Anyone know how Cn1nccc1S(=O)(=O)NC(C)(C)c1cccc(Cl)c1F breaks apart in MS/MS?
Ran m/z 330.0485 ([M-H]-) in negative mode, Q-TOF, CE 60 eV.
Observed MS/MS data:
strong (>30%): 81.046 145.008
medium (5-30%): 93.046 128.992 63.962
weak (<5%): 65.013 120.058 105.034 97.042 160.016
